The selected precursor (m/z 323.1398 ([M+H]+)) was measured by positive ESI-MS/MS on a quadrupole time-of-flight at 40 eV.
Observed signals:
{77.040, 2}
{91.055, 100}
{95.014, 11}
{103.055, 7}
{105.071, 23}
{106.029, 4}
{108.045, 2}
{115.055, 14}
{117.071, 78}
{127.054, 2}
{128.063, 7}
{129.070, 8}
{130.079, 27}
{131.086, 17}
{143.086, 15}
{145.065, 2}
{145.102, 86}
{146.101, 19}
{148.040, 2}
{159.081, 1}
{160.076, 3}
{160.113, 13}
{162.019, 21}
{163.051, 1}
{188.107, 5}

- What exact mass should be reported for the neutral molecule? 322.1317
- PRECURSOR_FORMULA: C19H19N2O3+
- Peak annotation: 145.102 C11H13+, 130.079 C10H10+, 117.071 C9H9+, 105.071 C8H9+, 91.055 C7H7+
- What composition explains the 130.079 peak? C10H10+
- Which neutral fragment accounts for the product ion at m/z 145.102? C8H6N2O3
- Diagnostic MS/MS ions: 91.055 = benzyl/tropylium
- Empirical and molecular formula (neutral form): C19H18N2O3
- Calculate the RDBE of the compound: 12
- functional_groups: amide; benzene ring; piperidine; furan
- Identified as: 1-[5-(furan-2-yl)-1,2-oxazole-3-carbonyl]-4-phenylpiperidine
- Structure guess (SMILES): O=C(c1cc(-c2ccco2)on1)N1CCC(c2ccccc2)CC1
